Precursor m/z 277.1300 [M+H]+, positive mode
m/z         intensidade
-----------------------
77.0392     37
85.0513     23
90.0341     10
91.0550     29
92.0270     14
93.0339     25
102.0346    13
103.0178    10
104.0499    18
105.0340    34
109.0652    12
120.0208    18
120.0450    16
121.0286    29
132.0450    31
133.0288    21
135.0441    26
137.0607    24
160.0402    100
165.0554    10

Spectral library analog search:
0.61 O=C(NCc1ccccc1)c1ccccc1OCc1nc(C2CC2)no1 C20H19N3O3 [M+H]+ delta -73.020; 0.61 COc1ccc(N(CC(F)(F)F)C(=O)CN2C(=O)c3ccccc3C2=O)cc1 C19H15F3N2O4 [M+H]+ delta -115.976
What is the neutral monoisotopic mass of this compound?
276.1222
Molecular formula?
C13H16N4O3
What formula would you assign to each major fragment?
135.0441 C8H7O2+; 121.0286 C7H5O2+; 105.0340 C7H5O+; 91.0550 C7H7+; 77.0392 C6H5+
Contained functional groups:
ester, methoxy, benzene ring
SMILES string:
CCCn1nnnc1COc1cccc(C(=O)OC)c1
Instrument:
Bruker timsTOF Pro 2
Which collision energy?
40 eV
CCS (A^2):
164.8
